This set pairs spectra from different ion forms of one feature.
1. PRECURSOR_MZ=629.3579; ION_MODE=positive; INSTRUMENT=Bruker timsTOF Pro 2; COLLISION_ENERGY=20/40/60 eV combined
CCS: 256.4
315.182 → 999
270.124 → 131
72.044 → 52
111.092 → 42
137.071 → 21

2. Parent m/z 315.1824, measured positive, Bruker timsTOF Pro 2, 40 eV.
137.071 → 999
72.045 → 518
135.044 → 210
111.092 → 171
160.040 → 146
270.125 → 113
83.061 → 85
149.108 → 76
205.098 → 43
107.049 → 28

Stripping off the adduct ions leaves 314.1753 from 629.3579 as [2M+H]+; 314.1751 from 315.1824 as [M+H]+.
Q: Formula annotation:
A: C17H22N4O2
Q: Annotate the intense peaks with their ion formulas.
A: from the [2M+H]+ precursor, 315.182 C17H23N4O2+; 270.124 C15H16N3O2+; 111.092 C6H11N2+; 72.044 C3H6NO+
Q: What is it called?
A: N-[4-(dimethylcarbamoyl)-3-methylphenyl]-3-ethyl-1-methyl-1H-pyrazole-5-carboxamide
Q: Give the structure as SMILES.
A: CCc1cc(C(=O)Nc2ccc(C(=O)N(C)C)c(C)c2)n(C)n1
